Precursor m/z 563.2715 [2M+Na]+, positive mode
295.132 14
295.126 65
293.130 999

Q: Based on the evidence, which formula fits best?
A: C13H22N2O2S
Q: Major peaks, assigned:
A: 293.130 C13H22N2NaO2S+
Q: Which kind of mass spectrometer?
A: Bruker timsTOF Pro 2
Q: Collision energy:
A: 60 eV
Q: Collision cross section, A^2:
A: 237.0
